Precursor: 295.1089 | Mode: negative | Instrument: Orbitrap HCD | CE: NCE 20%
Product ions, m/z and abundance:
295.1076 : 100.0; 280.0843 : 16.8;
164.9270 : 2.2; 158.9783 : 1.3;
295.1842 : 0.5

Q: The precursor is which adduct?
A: [M-H]-
Q: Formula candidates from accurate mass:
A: C17H16N2O3 (+0.3 ppm), C15H18F2N2S (+1.0 ppm), C14H20ClF3O (+2.4 ppm), C12H19F3N2OS (-2.8 ppm), C13H20F3O2P (+3.0 ppm); 17 CHNOPSFCl formulas within 5 ppm
Q: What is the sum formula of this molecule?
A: C17H16N2O3
Q: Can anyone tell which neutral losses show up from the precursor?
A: CH3 (a methyl radical) to 280.0843
Q: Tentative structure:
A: c1cc(-c2c(-c3ccc(O)cc3O)n[nH]c2C)ccc1OC
